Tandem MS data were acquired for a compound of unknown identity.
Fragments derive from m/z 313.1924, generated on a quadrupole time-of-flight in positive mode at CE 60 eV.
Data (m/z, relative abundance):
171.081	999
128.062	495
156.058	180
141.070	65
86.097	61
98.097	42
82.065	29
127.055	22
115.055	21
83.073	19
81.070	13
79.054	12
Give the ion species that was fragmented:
[M+H]+
Neutral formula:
C19H24N2O2
Groups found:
amide, methoxy, secondary amine, benzene ring, pyrrolidine
Identify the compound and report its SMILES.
COc1ccc2cccc(CC(=O)NC3CCNC3(C)C)c2c1
